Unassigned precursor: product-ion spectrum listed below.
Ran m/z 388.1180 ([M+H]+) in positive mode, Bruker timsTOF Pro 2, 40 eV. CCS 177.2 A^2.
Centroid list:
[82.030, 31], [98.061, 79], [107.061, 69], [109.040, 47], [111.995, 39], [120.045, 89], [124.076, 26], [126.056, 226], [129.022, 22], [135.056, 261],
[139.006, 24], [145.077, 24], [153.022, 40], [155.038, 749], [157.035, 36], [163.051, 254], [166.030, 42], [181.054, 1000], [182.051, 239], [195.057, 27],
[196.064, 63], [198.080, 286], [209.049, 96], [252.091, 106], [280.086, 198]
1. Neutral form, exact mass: 387.1098
2. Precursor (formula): C18H19ClN5O3+
3. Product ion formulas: 252.091 C12H15ClN3O+, 209.049 C10H10ClN2O+, 198.080 C9H13ClN3+, 181.054 C9H10ClN2+, 155.038 C7H8ClN2+
4. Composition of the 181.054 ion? C9H10ClN2+
5. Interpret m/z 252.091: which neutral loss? C6H4N2O2
6. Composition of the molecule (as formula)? C18H18ClN5O3
7. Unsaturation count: 12
8. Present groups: amide, aniline nitrogen, pyridine, piperazine, furan, aryl chloride
9. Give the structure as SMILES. O=C(CCc1nc(-c2ccoc2)no1)N1CCN(c2ncccc2Cl)CC1
